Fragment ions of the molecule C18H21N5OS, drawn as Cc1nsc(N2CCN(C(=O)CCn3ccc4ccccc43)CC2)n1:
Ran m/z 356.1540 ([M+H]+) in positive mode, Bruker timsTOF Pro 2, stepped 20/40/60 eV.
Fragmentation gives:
mz:77.039 ab:3,
mz:103.055 ab:5,
mz:127.033 ab:3,
mz:130.066 ab:100,
mz:132.082 ab:4,
mz:142.044 ab:4,
mz:185.086 ab:23,
mz:239.097 ab:6,
mz:356.155 ab:69
